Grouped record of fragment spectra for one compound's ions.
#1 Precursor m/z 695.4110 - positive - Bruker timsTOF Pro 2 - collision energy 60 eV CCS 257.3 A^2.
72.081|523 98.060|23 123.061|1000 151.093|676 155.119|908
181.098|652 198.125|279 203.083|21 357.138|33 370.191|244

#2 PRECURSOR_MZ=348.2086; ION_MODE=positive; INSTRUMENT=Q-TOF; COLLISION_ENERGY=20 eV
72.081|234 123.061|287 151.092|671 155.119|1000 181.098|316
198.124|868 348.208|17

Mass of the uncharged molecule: 347.2019 from 695.4110 as [2M+H]+, 347.2013 from 348.2086 as [M+H]+.
Predicted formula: C19H26FN3O2
For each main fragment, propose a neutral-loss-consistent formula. from the [M+H]+ precursor, 198.124 C9H16N3O2+; 181.098 C9H13N2O2+; 155.119 C8H15N2O+; 151.092 C10H12F+; 123.061 C8H8F+
SMILES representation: CCC(NC(=O)NCC1CC(=O)N(C2CC2)C1)c1ccc(C)c(F)c1
Annotated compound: 3-[(1-cyclopropyl-5-oxopyrrolidin-3-yl)methyl]-1-[(1S)-1-(3-fluoro-4-methylphenyl)propyl]urea
